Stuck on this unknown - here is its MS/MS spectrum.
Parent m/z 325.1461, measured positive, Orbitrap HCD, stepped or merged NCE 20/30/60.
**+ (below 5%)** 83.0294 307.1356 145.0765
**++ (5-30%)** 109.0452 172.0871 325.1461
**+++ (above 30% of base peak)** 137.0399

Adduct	[M+H]+
Neutral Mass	324.1386
Fragments	172.0871 C10H10N3+; 137.0399 C8H6FO+; 109.0452 C7H6F+
Diagnostic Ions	109.0452 = fluorobenzyl
Formula	C18H17FN4O
Groups	amide; benzene ring; aryl fluoride
Smiles	Cc1cccc(C(=O)NCCc2cnn(-c3ccccc3)n2)c1F
